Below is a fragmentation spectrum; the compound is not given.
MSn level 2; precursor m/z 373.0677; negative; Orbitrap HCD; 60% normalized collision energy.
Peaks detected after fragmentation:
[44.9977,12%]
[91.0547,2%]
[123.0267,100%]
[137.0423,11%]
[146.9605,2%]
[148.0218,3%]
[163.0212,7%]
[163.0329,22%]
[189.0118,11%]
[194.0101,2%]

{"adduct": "[M+HCOO]-", "formula": "C17H16N2OS2", "smiles": "Cc1ccc(SCC(=O)Nc2ccc3nc(C)sc3c2)cc1"}
